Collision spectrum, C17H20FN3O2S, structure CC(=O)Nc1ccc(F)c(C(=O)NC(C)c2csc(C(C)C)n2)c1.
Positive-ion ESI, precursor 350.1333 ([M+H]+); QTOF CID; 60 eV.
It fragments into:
<productMz>85.0106 110.0402 112.0217 138.0376 139.0454 140.0436 141.0409 154.0689 156.0657 180.0462</productMz>
<int>22 3 9 76 100 13 5 40 3 2</int>
<assignment>"" "C6H5FN+" "C5H6NS+" "C7H8NS+" "C7H9NS+" "" "" "C8H12NS+" "" "C9H7FNO2+"</assignment>
